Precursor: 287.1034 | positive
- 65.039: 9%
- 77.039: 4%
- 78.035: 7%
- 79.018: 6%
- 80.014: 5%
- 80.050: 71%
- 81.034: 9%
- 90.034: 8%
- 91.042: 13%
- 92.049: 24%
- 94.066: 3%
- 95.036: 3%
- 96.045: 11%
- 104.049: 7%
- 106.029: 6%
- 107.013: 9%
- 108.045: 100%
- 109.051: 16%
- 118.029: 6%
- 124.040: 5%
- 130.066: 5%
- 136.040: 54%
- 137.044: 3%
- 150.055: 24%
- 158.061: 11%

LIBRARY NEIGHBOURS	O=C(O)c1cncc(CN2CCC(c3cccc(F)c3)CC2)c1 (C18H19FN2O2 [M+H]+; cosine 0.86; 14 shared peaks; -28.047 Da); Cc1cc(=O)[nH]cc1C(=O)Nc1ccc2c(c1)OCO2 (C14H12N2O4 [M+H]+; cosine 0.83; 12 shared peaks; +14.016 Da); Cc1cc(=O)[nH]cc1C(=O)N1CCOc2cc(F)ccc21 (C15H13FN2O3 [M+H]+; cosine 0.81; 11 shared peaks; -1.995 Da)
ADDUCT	[M+H]+
NEUTRAL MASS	286.0954
FORMULA	C15H14N2O4
PRECURSOR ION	C15H15N2O4+
GROUPS	amide; benzene ring; pyridine
SMILES	C1COc2ccc(NC(=O)c3c[nH]c(=O)cc3C)cc2O1
INSTRUMENT	Bruker timsTOF Pro 2
COLLISION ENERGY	60 eV
CCS	168.6
